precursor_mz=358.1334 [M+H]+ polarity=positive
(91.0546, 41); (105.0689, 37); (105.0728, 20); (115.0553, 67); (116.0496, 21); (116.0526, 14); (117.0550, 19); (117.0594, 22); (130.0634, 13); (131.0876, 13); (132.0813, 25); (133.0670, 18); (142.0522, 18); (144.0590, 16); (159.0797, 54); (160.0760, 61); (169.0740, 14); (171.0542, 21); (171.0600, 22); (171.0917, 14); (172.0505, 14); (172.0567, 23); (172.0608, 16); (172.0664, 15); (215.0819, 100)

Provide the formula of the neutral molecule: C17H19N5O2S
Exercise: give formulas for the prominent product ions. 215.0819 C12H11N2O2+; 171.0917 C11H11N2+; 171.0542 C10H7N2O+; 144.0590 C5H10N3S+; 105.0689 C8H9+; 91.0546 C7H7+
Does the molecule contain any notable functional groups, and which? amide; phenol; benzene ring; pyrazole
Q: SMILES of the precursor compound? Cc1ccc(-c2cc(C(=O)Nc3nnc(C(C)C)s3)[nH]n2)c(O)c1C
Instrument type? Bruker timsTOF Pro 2
Which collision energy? 60 eV
Collision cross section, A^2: 189.9
